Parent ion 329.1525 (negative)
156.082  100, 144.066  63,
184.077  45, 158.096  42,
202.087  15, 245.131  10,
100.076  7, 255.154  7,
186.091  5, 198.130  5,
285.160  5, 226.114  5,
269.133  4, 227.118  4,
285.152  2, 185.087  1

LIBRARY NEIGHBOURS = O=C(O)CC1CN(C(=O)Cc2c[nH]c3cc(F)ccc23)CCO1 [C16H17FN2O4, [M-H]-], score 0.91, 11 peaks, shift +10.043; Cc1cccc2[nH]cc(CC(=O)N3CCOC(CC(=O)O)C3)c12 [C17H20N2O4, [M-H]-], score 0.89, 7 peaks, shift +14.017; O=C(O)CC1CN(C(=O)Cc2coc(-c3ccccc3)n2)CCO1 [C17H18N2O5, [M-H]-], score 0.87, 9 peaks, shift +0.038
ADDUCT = [M-H]-
NEUTRAL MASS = 330.1580
FORMULA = C18H22N2O4
FRAGMENTS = 285.160 C17H21N2O2-; 255.154 C16H19N2O-; 245.131 C14H17N2O2-; 184.077 C12H10NO-; 158.096 C11H12N-; 156.082 C11H10N-; 144.066 C6H10NO3-; 100.076 C5H10NO-
SMILES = CCc1cccc2c(CC(=O)N3CCOC(CC(=O)O)C3)c[nH]c12
INSTRUMENT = Bruker timsTOF Pro 2
COLLISION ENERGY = 40 eV
CCS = 181.9
